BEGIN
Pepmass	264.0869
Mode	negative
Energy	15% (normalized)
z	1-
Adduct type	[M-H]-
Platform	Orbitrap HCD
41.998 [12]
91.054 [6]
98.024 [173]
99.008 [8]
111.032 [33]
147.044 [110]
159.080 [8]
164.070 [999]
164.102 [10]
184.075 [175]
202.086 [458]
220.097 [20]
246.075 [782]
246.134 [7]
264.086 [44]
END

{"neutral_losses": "H2O (water) to 246.075", "formula": "C13H15NO5", "smiles": "O=C(O)CCC(=O)NC(Cc1ccccc1)C(=O)O", "name": "Succinic acid L-phenylalanine"}
